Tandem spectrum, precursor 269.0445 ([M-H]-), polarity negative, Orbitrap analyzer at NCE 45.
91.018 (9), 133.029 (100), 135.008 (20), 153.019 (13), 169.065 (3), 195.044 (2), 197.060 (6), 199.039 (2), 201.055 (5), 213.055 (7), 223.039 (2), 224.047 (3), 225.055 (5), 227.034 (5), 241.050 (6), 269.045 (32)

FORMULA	C15H10O5
FRAGMENTS	241.050 C14H9O4-; 213.055 C13H9O3-; 135.008 C7H3O3-; 133.029 C8H5O2-; 91.018 C6H3O-
NEUTRAL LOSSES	CO (carbon monoxide) to 241.050
RDBE	11
CLASS	Phenylpropanoids and polyketides > Aurone flavonoids
NP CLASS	Shikimates and Phenylpropanoids > Flavonoids
SMILES	O=C1C(=Cc2ccc(O)c(O)c2)Oc2cc(O)ccc21
NAME	Sulfuretin
REPORTED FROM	Toxicodendron vernicifluum, Dalbergia odorifera and 8 more
